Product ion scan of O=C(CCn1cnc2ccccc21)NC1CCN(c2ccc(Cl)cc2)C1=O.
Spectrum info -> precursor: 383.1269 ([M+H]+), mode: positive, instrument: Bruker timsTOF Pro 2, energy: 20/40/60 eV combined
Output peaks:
s over 30%: 194.038; 383.129
m 5 to 30%: 119.061; 131.066; 138.011; 140.027; 166.043
w up to 5%: 130.066; 157.077; 173.073; 216.114
Collision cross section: 188.1
